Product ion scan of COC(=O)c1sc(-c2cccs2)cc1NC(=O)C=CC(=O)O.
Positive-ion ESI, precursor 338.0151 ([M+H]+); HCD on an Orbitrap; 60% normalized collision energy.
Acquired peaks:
99.0077(655) (C4H3O3+)|136.0217(674)|152.9828(318)|179.9939(342) (C8H6NS2+)|203.9939(443) (C10H6NS2+)|207.9888(999) (C9H6NOS2+)|219.9889(716) (C10H6NOS2+)
